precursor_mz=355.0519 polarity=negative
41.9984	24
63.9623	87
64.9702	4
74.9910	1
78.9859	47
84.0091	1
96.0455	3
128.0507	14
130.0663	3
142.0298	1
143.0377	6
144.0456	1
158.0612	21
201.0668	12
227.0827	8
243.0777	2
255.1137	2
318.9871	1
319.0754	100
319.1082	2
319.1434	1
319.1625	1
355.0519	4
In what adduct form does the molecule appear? [M+Cl]-. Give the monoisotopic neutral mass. 320.0831. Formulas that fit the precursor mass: C8H11ClF2N10 (+0.1 ppm), C15H16N2O4S (-1.8 ppm), C10H16F4N2O3S (+2.3 ppm), C23H12O2 (-3.8 ppm), C14H14FN4O2P (-4.2 ppm); 39 CHNOPSFCl formulas within 5 ppm. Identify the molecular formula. C15H16N2O4S. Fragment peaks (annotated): 319.0754 C15H15N2O4S-; 227.0827 C13H11N2O2-; 201.0668 C11H9N2O2-; 158.0612 C10H8NO-; 128.0507 C9H6N-; 78.9859 CH3O2S-; 63.9623 O2S-; 41.9984 CNO-. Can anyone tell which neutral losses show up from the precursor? ClH (hydrogen chloride) to 319.0754. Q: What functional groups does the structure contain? amide; sulfone; methoxy; benzene ring; pyridine. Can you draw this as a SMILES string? COc1ccc2nccc(C(=O)NC3CCS(=O)(=O)C3)c2c1. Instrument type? Orbitrap ID-X, MSn scans merged into one pseudo-MS2. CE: NCE 15/20/40/60 merged.
